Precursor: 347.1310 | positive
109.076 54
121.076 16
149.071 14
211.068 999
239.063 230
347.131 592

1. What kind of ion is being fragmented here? [M+H]+
2. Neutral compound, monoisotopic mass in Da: 346.1241
3. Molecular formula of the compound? C17H16F2N4O2
4. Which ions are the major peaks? 239.063 C11H9F2N2O2+; 211.068 C10H9F2N2O+; 109.076 C6H9N2+
5. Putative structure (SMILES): Cc1ccnc(NC(=O)CN2CCN(c3ccc(F)c(F)c3)C2=O)c1
6. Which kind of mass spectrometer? Orbitrap ID-X
7. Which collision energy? 20% (normalized)
